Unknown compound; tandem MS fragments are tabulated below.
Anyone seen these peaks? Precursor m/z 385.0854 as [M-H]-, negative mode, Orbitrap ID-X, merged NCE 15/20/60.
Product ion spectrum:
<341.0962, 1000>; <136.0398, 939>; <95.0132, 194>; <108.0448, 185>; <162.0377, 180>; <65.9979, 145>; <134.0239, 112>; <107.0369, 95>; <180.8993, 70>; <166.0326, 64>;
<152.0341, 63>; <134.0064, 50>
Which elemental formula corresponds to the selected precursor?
C19H17N2O5S-
Which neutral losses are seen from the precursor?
CO2 (carbon dioxide) to 341.0962
What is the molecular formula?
C19H18N2O5S
Output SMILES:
CSc1ccccc1C(=O)NCC1CN(c2ccc3c(c2)OCO3)C(=O)O1
